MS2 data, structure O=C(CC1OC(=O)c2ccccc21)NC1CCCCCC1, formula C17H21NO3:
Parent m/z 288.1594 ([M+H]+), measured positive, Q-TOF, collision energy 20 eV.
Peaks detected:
Major (30-100%): [149.0605 [C9H9O2+] 175.0396 [C10H7O3+] 192.0662 [C10H10NO3+]]
Moderate (5-30%): [97.1017 [C7H13+] 131.0499 [C9H7O+] 133.0290 [C8H5O2+] 288.1591 [C17H22NO3+]]
Minor (0-5%): [174.0558 [C10H8NO2+]]
Collision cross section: 172.9
